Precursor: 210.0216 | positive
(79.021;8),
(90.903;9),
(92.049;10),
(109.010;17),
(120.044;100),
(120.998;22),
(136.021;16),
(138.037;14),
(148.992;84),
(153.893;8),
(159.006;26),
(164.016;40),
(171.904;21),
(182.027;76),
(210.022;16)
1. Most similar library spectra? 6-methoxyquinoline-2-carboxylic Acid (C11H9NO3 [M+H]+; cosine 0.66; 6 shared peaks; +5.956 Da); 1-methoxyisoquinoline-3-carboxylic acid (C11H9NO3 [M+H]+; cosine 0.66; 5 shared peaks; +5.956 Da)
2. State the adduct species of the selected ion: [M+H]+
3. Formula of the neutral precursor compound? C9H7NO3S
4. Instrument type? Orbitrap ID-X
5. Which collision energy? NCE 45%
